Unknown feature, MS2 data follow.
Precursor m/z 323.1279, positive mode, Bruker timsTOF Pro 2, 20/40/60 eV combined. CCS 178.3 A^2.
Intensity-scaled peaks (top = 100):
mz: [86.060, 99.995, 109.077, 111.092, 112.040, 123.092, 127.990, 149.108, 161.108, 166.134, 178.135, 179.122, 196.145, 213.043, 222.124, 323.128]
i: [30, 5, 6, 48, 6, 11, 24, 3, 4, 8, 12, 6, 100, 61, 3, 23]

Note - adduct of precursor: [M+H]+. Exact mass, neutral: 322.1197. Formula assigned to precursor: C15H20ClN4O2+. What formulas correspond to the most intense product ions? 213.043 C9H10ClN2O2+; 196.145 C10H18N3O+; 178.135 C10H16N3+; 166.134 C9H16N3+; 127.990 C5H3ClNO+; 123.092 C7H11N2+; 111.092 C6H11N2+; 86.060 C4H8NO+. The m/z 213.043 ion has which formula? C9H10ClN2O2+. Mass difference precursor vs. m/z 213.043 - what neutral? C6H10N2. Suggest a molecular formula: C15H19ClN4O2. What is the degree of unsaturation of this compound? 8. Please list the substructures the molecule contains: amide; pyrazole; aryl chloride. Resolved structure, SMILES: c1c(Cl)c[nH]c1C(=O)NC1CCOC1c1c(C)nn(C)c1C.
